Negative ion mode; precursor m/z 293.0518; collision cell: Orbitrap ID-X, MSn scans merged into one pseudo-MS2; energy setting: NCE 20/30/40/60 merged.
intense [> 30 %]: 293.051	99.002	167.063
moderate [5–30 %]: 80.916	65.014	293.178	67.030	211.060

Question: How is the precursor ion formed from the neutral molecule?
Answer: [M-H]-
Question: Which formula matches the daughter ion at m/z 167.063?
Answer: C10H12Cl-
Question: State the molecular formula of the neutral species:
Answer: C14H15ClN2OS
Question: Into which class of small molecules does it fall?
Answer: Benzene and substituted derivatives / Phenylacetamides
Question: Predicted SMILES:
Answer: CC(C)C(C(=O)Nc1nccs1)c1ccc(Cl)cc1
Question: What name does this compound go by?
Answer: 4-CMTB
